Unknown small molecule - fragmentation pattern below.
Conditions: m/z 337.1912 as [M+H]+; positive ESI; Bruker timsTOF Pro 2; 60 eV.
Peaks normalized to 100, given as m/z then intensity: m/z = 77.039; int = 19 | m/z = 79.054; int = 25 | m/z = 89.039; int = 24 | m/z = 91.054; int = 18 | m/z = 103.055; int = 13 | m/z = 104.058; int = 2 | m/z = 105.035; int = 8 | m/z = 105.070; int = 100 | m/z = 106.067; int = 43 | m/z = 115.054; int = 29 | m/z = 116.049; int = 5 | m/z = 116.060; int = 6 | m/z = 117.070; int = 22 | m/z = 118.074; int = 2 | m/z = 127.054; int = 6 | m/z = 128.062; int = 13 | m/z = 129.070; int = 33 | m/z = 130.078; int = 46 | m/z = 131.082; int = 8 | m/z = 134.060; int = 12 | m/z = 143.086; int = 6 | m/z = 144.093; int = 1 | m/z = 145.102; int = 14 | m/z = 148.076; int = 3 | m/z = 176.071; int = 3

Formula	C21H24N2O2
Smiles	CC(=O)NCc1ccc(C(=O)NC(c2ccc(C)cc2)C2CC2)cc1
Name	N-[cyclopropyl(4-methylphenyl)methyl]-4-(acetamidomethyl)benzamide
